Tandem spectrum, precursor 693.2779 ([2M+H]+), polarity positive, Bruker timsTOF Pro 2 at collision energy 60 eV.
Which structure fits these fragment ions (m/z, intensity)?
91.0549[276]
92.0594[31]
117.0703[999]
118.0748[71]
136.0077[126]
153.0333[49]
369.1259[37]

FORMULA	C18H22N2O3S
PRECURSOR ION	C36H45N4O6S2+
FRAGMENTS	136.0077 C3H6NO3S+, 117.0703 C9H9+, 91.0549 C7H7+
SMILES	CC(C(=O)NC(CCc1ccccc1)c1ccccc1)S(N)(=O)=O
